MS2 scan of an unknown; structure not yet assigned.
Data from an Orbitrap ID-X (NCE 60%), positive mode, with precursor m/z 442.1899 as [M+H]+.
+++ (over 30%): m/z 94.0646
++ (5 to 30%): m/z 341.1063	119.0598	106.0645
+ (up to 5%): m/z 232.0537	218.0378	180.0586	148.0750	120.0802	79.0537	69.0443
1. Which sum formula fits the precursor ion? C22H28N5O3S+
2. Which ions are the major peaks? 341.1063 C17H17N4O2S+; 106.0645 C7H8N+; 94.0646 C6H8N+
3. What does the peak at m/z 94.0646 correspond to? C6H8N+
4. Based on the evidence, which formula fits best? C22H27N5O3S
5. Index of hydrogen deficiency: 12
6. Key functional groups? amide, methoxy, thioether, benzene ring
7. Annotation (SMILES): COc1ccc(-n2c(Cc3cccn3C)nnc2SCC(=O)NCC2CCCO2)cc1
